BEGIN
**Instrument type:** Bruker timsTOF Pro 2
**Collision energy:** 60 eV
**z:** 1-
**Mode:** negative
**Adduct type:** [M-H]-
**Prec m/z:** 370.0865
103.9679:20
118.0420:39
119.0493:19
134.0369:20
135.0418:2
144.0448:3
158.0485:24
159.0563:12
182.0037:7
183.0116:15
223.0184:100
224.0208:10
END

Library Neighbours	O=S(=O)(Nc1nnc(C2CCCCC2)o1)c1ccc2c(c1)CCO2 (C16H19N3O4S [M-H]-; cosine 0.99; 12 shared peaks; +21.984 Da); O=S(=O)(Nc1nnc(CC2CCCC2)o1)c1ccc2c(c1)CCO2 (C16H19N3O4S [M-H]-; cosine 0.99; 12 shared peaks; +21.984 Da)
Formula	C18H17N3O4S
Fragments	223.0184 C9H7N2O3S-; 183.0116 C8H7O3S-; 159.0563 C9H7N2O-
Groups	sulfonamide, benzene ring
Smiles	Cc1ccc(-c2nnc(NS(=O)(=O)c3ccc4c(c3)CCO4)o2)c(C)c1
Name	N-[5-(2,4-dimethylphenyl)-1,3,4-oxadiazol-2-yl]-2,3-dihydro-1-benzofuran-5-sulfonamide
